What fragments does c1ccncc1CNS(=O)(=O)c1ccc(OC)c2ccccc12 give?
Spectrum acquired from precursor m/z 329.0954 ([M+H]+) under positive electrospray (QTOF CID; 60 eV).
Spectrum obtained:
78.034|0.03 (C5H4N+); 79.042|0.93 (C5H5N+); 80.049|0.48 (C5H6N+); 83.060|0.04; 92.050|0.05 (C6H6N+); 93.058|0.07 (C6H7N+); 107.061|1.00 (C6H7N2+); 111.092|0.04; 114.047|0.08 (C9H6+); 115.054|0.15 (C9H7+); 127.055|0.08 (C10H7+); 128.061|0.05 (C10H8+); 142.041|0.05 (C10H6O+); 143.050|0.06 (C10H7O+); 145.065|0.06 (C10H9O+); 173.060|0.04
Ion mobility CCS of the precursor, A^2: 178.5
